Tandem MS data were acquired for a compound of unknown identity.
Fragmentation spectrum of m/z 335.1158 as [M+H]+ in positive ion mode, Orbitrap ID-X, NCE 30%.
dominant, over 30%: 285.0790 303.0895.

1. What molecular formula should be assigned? C17H19ClN2O3
2. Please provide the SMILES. COC(=O)c1c(NC2CCCCC2)c2cccc(Cl)c2[nH]c1=O
3. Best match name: METHYL 8-CHLORO-4-(CYCLOHEXYLAMINO)-2-OXO-1,2-DIHYDROQUINOLINE-3-CARBOXYLATE
